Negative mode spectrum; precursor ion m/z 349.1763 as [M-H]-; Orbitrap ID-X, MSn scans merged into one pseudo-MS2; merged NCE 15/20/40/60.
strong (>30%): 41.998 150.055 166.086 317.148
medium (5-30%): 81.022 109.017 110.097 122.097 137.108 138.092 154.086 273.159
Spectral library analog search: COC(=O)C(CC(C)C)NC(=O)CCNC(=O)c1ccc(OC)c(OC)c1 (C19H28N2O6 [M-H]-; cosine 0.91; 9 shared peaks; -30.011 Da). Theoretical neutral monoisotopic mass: 350.1842. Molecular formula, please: C18H26N2O5. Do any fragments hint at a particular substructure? 41.998 = cyanate. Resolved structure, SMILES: COC(=O)C(CC(C)C)NC(=O)CCNC(=O)c1cccc(OC)c1. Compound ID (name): methyl N-)(3-methoxyphenyl)carbonyl(-beta-alanylleucinate.
